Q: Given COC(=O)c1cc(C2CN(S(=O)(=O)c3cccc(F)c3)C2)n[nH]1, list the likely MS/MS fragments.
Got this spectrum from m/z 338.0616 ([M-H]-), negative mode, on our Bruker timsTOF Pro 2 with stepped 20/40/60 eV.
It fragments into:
-----
(95.0305,0.15) C6H4F-
(110.0412,0.19)
(111.0249,0.03)
(151.0508,0.07) C7H7N2O2-
(158.9916,0.14) C6H4FO2S-
(174.0027,0.41) C6H5FNO2S-
(178.0618,0.02) C8H8N3O2-
(200.0188,0.03) C8H7FNO2S-
(338.0622,1.00) C14H13FN3O4S-
-----
CCS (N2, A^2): 173.7
